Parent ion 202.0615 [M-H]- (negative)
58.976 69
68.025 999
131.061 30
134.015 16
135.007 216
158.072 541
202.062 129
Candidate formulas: C7H13ClF3N (-0.4 ppm), C5H10ClN7 (+0.8 ppm), C5H9F4N3O (+3.0 ppm), C10H9N3O2 (-3.4 ppm). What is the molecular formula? C10H9N3O2. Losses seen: CO2 (carbon dioxide) to 158.072. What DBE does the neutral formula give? 8. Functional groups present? carboxylic acid; benzene ring. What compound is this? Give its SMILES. O=C(O)c1cccc(Cn2cncn2)c1. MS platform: Orbitrap ID-X, MSn scans merged into one pseudo-MS2. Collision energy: NCE 20/30/40/60 merged.
